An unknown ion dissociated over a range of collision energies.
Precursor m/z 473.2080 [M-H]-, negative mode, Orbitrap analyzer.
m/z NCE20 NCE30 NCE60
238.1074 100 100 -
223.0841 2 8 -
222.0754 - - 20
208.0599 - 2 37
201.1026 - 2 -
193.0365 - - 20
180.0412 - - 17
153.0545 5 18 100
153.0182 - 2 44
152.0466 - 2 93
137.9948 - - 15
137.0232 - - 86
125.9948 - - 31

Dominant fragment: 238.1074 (C12H16NO4-) at low energy, 153.0545 (C8H9O3-) at high energy.
Formula: C28H30N2O5
Smiles: CCN(C(=O)c1cc(OC)c(OC)c(OC)c1)C(c1ccc(OC)cc1)c1c[nH]c2ccccc12
